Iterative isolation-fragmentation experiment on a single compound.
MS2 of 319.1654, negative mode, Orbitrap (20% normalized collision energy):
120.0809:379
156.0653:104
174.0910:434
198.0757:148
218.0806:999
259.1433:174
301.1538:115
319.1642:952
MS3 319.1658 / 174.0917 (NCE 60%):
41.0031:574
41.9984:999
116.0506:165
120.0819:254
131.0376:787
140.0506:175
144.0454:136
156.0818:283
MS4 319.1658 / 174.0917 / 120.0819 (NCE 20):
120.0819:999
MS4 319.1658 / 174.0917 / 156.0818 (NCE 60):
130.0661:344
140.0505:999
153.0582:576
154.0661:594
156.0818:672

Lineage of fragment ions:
C17H23N2O4-, minus C6H11NO3 gives C11H12NO-, minus C3H2O gives C8H10N-
C17H23N2O4-, minus C6H11NO3 gives C11H12NO-, minus H2O gives C11H10N-
{"adduct": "[M-H]-", "formula": "C17H24N2O4", "smiles": "CCc1ccccc1NC(=O)CC(NCC1CCCO1)C(=O)O"}
